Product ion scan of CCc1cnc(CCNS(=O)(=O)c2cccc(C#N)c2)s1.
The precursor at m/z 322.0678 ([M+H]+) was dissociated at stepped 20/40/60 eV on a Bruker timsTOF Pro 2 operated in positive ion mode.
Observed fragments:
87.0262:8 102.0339:26 112.0217:21 125.0296:10 126.0371:8 127.0454:19 128.0530:14 140.0534:40 154.0564:6 165.9964:5 322.0684:100
